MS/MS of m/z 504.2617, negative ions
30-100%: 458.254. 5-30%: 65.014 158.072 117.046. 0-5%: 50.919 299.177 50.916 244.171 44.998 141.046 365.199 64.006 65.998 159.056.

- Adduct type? [M+HCOO]-
- Which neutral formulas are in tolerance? C27H33N5O2 (+0.2 ppm), C19H43ClFN5S2 (+0.6 ppm), C21H40F3NO4S (+1.1 ppm), C24H34FN5O3 (-2.3 ppm), C21H43F2NO3S2 (-3.8 ppm); 47 CHNOPSFCl formulas within 5 ppm
- Deduce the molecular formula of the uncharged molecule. C27H33N5O2
- What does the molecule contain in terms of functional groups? amide; benzene ring; pyrazole
- SMILES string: c1ccccc1-n1ncc(C(=O)NCc2ccc(C(=O)NCCCC3CCCCC3)cc2)c1N
- Instrument: Orbitrap ID-X
- Which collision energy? stepped or merged NCE 15/20/60
